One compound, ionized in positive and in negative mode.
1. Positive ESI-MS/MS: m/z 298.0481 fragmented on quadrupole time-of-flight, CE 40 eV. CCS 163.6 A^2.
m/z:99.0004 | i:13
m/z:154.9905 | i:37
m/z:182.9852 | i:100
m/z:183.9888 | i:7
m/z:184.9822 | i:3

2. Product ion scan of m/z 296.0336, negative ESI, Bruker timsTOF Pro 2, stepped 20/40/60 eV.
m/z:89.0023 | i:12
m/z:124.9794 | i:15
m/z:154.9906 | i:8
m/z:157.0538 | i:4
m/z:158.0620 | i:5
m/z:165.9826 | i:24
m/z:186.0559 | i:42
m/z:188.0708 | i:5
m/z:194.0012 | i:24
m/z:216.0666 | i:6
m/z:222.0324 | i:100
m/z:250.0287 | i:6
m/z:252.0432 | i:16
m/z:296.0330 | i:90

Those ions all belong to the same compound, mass 297.0408 from 298.0481 as [M+H]+; 297.0409 from 296.0336 as [M-H]-.
1. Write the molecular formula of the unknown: C13H12ClNO5
2. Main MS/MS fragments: from the [M+H]+ precursor, 182.9852 C8H4ClO3+; 154.9905 C7H4ClO2+; 99.0004 C5H4Cl+
3. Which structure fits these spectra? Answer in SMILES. c12c(Cl)cc(C(=O)N3CCCC3C(=O)O)cc1OCO2
4. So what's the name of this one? (2R)-1-(7-chloro-1,3-dioxaindane-5-carbonyl)pyrrolidine-2-carboxylic acid
